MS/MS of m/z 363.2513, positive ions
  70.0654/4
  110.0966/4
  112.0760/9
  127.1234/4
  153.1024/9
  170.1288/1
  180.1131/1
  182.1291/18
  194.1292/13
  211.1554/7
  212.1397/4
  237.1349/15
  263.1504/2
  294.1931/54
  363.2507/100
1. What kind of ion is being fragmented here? [M+H]+
2. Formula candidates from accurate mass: C17H35ClN4O2 (-2.3 ppm), C18H30N6O2 (+2.8 ppm), C18H38N2OS2 (+4.1 ppm); 23 CHNOPSFCl formulas within 10 ppm
3. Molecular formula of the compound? C18H30N6O2
4. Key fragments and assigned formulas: 294.1931 C14H24N5O2+, 237.1349 C11H17N4O2+, 212.1397 C10H18N3O2+, 211.1554 C10H19N4O+, 194.1292 C10H16N3O+, 182.1291 C9H16N3O+, 153.1024 C8H13N2O+, 112.0760 C6H10NO+
5. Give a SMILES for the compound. CN1CCOC(CNC(=O)NCC2CCN2C2CC2)C1c1cnn(C)c1
6. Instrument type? Bruker timsTOF Pro 2
7. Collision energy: 20 eV
8. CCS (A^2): 192.1
